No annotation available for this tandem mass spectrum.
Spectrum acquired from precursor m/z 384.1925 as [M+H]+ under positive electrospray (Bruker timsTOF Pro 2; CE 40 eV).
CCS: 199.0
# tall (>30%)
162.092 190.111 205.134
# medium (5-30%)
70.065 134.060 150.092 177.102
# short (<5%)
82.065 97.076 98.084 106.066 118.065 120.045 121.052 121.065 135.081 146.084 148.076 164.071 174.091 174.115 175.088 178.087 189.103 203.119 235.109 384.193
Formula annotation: C21H25N3O4
2D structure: COc1ccccc1N1CCN(CC(=O)Nc2ccc3c(c2)OCCO3)CC1
Exam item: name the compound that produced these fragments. N-(2,3-dihydro-1,4-benzodioxin-6-yl)-2-[4-(2-methoxyphenyl)piperazin-1-yl]acetamide
